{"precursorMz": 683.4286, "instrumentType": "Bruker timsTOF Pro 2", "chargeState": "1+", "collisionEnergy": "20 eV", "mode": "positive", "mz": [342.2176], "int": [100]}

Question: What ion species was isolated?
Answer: [2M+H]+
Question: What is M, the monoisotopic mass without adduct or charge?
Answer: 341.2103
Question: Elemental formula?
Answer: C20H27N3O2
Question: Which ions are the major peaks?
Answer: 342.2176 C20H28N3O2+
